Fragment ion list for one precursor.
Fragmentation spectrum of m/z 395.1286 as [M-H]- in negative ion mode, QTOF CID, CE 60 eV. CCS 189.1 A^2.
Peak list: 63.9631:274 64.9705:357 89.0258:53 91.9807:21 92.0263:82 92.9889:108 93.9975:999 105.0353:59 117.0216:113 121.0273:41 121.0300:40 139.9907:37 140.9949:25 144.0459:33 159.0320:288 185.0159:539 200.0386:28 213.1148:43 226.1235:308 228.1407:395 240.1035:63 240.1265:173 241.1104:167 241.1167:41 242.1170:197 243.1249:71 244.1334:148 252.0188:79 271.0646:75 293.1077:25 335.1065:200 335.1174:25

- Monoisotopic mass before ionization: 396.1355
- Composition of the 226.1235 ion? C15H16NO-
- Empirical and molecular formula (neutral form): C18H24N2O6S
- Rings/DBs: 8
- Predicted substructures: carboxylic acid; amide; methoxy; sulfonamide; benzene ring; pyrrolidine
- Which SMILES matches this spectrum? CNS(=O)(=O)c1cc(C(=O)N2C(C(=O)O)CC3CCCCC32)ccc1OC
- What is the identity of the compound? 1-[4-methoxy-3-(methylsulfamoyl)benzoyl]-octahydro-1H-indole-2-carboxylic acid
